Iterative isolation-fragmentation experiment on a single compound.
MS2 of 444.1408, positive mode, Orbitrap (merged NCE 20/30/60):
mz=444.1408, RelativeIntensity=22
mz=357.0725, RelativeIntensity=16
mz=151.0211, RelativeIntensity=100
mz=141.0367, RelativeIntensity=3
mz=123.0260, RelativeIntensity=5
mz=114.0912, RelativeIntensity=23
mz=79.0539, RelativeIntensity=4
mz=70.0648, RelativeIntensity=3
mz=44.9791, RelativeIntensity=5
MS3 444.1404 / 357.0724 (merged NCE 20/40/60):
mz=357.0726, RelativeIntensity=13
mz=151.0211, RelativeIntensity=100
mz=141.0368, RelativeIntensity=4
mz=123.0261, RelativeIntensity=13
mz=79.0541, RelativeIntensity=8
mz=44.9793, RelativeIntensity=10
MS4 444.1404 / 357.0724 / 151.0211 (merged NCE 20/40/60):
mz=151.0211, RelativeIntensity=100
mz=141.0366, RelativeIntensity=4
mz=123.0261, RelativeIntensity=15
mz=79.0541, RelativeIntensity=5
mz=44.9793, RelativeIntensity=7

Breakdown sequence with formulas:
C22H26N3O3S2+, minus C4H9NO gives C18H17N2O2S2+, minus C10H10N2OS gives C8H7OS+
Q: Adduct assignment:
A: [M+H]+
Q: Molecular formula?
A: C22H25N3O3S2
Q: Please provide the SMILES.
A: COc1ccc2sc(N(CCN3CCOCC3)C(=O)c3ccc(SC)cc3)nc2c1
